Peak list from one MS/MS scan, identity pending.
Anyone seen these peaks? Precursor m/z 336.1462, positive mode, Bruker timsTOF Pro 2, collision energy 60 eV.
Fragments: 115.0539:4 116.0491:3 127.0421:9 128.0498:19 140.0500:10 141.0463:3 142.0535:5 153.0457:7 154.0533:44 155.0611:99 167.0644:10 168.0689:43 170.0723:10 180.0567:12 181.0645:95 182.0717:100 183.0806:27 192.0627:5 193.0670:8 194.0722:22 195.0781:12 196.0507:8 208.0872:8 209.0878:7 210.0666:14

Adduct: [M+H]+
Formula: C18H17N5O2
Groups: aniline nitrogen, nitrile, benzene ring, pyridine, morpholine
Smiles: Cc1nnc(C2CN(c3c(C#N)cnc4ccccc34)CC(C)O2)o1
Name: 4-[(2R,6R)-2-methyl-6-(5-methyl-1,3,4-oxadiazol-2-yl)morpholin-4-yl]quinoline-3-carbonitrile
